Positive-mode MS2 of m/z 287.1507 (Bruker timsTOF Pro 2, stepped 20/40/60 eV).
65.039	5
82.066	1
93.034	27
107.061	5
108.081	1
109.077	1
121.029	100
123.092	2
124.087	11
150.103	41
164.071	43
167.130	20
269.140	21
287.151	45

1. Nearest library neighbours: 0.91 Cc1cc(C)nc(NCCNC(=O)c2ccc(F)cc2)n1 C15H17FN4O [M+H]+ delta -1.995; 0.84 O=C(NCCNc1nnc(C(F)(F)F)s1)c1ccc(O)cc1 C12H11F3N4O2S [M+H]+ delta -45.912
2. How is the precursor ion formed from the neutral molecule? [M+H]+
3. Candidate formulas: C7H20ClFN8O (+0.6 ppm), C15H18N4O2 (+1.6 ppm), C9H20F2N4O4 (-6.4 ppm), C8H23FN6S2 (+8.6 ppm); 23 CHNOPSFCl formulas within 10 ppm
4. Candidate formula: C15H18N4O2
5. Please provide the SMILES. Cc1cc(C)nc(NCCNC(=O)c2ccc(O)cc2)n1
6. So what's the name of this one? N-{2-[(4,6-dimethylpyrimidin-2-yl)amino]ethyl}-4-hydroxybenzamide
